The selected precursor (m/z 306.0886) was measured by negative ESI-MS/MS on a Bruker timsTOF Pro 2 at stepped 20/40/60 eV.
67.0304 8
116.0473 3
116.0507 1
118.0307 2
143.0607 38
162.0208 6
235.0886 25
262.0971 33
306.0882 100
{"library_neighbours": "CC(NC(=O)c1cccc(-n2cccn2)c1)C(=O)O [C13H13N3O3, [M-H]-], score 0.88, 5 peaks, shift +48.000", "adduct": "[M-H]-", "candidate_formulas": "C8H15FN7O3P (+0.2 ppm), C17H13N3O3 (+0.6 ppm), C11H15F2N3O5 (-6.8 ppm), C12H19FNO5P (-8.5 ppm); 49 CHNOPSFCl formulas within 10 ppm", "formula": "C17H13N3O3", "fragments": "262.0971 C16H12N3O-; 143.0607 C9H7N2-; 67.0304 C3H3N2-", "neutral_losses": "CO2 (carbon dioxide) to 262.0971", "smiles": "O=C(O)c1cccc(NC(=O)c2cccc(-n3cccn3)c2)c1", "name": "3-[3-(1H-pyrazol-1-yl)benzamido]benzoic acid"}
